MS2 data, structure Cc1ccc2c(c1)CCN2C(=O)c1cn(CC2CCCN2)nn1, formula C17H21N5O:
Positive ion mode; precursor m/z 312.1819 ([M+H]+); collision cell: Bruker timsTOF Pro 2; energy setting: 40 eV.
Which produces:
173.109:4 151.087:20 146.097:7 144.080:5 134.097:5 123.092:11 111.092:19 84.081:100
Ion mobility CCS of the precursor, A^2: 178.9
